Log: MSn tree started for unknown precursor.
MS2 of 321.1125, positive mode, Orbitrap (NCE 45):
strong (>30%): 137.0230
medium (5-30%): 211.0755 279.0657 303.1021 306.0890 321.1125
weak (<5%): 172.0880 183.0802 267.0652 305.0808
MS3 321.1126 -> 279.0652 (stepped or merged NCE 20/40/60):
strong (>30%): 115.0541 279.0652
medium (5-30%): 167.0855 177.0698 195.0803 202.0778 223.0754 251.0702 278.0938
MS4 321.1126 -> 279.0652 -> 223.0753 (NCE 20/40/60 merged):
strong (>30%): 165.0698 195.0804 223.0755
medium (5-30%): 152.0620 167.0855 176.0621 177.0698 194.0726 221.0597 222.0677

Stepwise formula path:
C20H17O4+ -(C3H6)-> C17H11O4+ -(C2O2)-> C15H11O2+
ADDUCT: [M+H]+
FORMULA: C20H16O4
SMILES: CC1(C)C=Cc2cc(-c3coc4cc(O)ccc4c3=O)ccc2O1
NAME: Corylin
